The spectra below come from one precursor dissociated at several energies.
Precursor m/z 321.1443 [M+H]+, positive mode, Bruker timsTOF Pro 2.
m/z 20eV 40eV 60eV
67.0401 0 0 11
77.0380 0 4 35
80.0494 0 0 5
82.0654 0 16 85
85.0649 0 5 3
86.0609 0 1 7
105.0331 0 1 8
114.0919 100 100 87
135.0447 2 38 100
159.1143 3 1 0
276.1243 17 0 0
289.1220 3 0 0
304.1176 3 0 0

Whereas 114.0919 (C6H12NO+) is the most intense fragment under gentle conditions, 135.0447 (C8H7O2+) prevails under harsh ones.
FRAGMENTS	276.1243 C15H18NO4+; 135.0447 C8H7O2+; 114.0919 C6H12NO+; 82.0654 C5H8N+; 77.0380 C6H5+; 67.0401 C4H5N+
FORMULA	C16H20N2O5
SMILES	COCC1(C(N)=O)CCCN1C(=O)Cc1ccc2c(c1)OCO2
